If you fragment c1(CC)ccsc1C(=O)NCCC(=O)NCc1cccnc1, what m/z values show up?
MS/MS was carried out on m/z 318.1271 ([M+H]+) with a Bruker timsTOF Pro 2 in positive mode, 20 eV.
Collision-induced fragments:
109.076(20) "C6H9N2+",139.022(100) "C7H7OS+",163.087(9) "C9H11N2O+",168.048(3) "C8H10NOS+",206.088(2),206.094(17) "C10H12N3O2+",210.059(38) "C10H12NO2S+",318.127(38) "C16H20N3O2S+"
CCS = 168.8
